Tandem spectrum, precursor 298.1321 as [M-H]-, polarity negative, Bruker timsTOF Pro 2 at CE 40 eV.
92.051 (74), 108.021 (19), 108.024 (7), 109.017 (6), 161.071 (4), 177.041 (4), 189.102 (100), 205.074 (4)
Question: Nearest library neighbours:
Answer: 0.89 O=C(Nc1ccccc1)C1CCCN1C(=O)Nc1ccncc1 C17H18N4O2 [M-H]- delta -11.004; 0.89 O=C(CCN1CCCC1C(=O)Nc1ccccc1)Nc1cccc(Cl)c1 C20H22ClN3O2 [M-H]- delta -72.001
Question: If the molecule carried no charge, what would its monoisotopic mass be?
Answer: 299.1382
Question: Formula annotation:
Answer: C15H17N5O2
Question: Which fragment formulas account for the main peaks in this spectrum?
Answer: 189.102 C11H13N2O-; 108.021 C4H2N3O-; 92.051 C6H6N-
Question: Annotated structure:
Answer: O=C(Nc1ccccc1)C1CCCN1C(=O)Nc1cn[nH]c1
